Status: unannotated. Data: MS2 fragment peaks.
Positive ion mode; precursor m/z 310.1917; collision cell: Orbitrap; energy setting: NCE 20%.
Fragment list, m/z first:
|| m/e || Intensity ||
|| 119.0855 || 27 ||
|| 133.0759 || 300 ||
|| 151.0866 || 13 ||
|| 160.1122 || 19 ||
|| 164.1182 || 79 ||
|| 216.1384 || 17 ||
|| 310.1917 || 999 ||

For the [M+H]+ case the neutral comes to 310.1917 - 1.0073 = 309.1844 Da.
8 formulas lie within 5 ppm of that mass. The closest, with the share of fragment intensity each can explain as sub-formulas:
C19H23N3O +1.0 ppm, 100%
C16H24FN3O2 -2.7 ppm, 100%
C17H28NO2P -4.3 ppm, 14%
Fragment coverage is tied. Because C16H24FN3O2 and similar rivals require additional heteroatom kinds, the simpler C19H23N3O is chosen (+1.0 ppm; RDBE 10).
Explained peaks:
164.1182 C9H14N3+, loss of C10H10O
133.0759 C8H9N2+, loss of C11H15NO
Hence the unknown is CCC(C(=O)N(C)C1CN(c2ccccn2)C1)c1ccccc1, corresponding to C19H23N3O.
